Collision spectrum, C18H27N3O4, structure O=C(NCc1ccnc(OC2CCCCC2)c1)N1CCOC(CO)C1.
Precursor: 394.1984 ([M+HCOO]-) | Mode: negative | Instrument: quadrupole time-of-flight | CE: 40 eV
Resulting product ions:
Ion m/z	rel. int.
71.0138	2
80.0508	8
86.0616	8
96.0440	2
116.0711	3
121.0418	3
176.1080	28
231.1143	100
312.1707	3
348.1910	6
Ion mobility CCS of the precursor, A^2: 200.3
